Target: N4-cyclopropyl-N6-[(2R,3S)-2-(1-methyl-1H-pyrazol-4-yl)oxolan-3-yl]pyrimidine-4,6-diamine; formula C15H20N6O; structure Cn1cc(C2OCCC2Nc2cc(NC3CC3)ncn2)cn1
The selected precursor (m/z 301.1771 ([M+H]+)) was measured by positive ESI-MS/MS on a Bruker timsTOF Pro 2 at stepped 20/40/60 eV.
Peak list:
{"peak_mz": [301.178,283.167,271.168,95.061,151.095,219.125,121.077,107.061,133.077,172.085,227.126,160.087,123.056,123.092,119.061,199.097,254.134,253.121], "y": [100,35,30,12,12,6,5,4,4,3,3,3,3,2,2,2,2,2], "annotation": ["C15H21N6O+","C15H19N6+","C14H19N6+","C5H7N2+","","C11H15N4O+","C7H9N2+","C6H7N2+","C8H9N2+","","","C9H10N3+","C6H7N2O+","C7H11N2+","C7H7N2+","C11H11N4+","","C13H13N6+"]}
